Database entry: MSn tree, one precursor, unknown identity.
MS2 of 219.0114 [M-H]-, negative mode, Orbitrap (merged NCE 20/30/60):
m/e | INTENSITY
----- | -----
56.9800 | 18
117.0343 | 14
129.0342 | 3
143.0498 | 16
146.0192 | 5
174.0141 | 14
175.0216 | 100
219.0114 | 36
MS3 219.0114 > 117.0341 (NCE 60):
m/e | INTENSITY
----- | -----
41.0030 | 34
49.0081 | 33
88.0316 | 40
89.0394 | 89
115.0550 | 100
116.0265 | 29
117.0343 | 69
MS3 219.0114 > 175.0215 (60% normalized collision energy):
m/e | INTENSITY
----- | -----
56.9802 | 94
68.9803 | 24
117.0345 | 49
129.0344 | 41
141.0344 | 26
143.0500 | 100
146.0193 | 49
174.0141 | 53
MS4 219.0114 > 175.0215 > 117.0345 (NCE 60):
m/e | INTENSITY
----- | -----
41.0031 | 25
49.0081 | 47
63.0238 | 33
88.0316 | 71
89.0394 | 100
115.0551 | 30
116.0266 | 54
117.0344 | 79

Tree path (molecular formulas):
C11H7O3S- -(CO2)-> C10H7OS- -(C2H2S)-> C8H5O-
{"formula": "C11H8O3S", "smiles": "O=C(O)c1ccc(-c2ccc(O)cc2)s1"}
